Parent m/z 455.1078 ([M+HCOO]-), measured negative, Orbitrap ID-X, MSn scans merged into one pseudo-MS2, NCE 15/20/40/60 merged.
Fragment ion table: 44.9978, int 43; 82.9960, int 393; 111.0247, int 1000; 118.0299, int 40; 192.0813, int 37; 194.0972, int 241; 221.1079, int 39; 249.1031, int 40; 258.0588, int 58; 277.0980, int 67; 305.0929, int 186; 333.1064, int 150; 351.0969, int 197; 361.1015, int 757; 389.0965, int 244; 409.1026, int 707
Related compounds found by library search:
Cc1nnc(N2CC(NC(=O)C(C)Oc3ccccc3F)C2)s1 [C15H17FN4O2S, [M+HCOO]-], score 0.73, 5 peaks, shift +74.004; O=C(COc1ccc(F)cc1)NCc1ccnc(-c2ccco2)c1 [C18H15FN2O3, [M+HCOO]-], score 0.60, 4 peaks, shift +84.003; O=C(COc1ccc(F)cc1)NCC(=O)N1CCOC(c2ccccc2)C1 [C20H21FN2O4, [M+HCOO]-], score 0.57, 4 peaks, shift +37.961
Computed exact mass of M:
410.1100
Predicted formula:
C22H19FN2O3S
Which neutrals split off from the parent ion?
CH2O2 (formic acid from the adduct) to 409.1026
What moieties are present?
amide, benzene ring, thiophene, aryl fluoride
Molecular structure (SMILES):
O=C(COc1ccccc1F)Nc1ccc2c(c1)CN(C(=O)c1cccs1)CC2
